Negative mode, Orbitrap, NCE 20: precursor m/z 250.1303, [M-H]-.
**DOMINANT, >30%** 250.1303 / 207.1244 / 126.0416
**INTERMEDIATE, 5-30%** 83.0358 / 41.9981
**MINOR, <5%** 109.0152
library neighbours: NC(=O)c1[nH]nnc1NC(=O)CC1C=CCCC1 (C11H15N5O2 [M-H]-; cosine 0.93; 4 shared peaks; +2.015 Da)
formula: C11H17N5O2
diagnostic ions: 41.9981 = cyanate
smiles: NC(=O)c1n[nH]nc1NC(=O)CCC1CCCC1
